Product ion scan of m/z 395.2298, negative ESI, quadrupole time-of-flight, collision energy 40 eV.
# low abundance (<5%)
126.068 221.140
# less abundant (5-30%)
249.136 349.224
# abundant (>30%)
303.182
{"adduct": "[M+HCOO]-", "neutral_mass": "350.2318", "formula": "C18H30N4O3", "neutral_losses": "CH2O2 (formic acid from the adduct) to 349.224", "smiles": "CCOC1CC(C(=O)NC2CCCCC2Cc2nn(C)c(=O)n2C)C1"}
